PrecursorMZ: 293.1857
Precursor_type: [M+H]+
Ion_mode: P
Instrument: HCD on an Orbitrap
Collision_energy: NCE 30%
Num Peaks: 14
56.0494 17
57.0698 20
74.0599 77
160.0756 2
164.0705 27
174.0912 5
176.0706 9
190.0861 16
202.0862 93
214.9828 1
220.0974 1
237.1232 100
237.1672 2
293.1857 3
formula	C16H24N2O3
groups	lactam, alcohol, secondary amine, benzene ring
name	Carteolol
smiles	CC(C)(C)NCC(O)COc1cccc2c1CCC(=O)N2
